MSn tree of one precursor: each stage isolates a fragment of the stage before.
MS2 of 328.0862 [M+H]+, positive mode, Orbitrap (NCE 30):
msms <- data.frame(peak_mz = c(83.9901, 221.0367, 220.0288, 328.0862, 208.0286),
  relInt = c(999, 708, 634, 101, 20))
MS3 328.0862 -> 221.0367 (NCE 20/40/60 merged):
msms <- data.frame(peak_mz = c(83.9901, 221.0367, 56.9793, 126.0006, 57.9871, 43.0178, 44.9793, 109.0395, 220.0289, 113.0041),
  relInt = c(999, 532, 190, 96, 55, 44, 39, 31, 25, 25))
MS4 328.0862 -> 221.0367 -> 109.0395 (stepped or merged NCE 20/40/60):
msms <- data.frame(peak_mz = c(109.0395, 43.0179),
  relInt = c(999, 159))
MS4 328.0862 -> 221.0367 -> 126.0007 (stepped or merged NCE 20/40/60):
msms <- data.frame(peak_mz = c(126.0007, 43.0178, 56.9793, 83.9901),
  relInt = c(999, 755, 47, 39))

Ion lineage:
C15H14N5O2S+ -(C7H7O)-> C8H7N5OS+
{"formula": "C15H13N5O2S", "name": "6-(5-methyl-3-isoxazolyl)-3-[(4-methylphenoxy)methyl][1,2,4]triazolo[3,4-b][1,3,4]thiadiazole", "smiles": "Cc1ccc(OCc2nnc3sc(-c4cc(C)on4)nn23)cc1"}
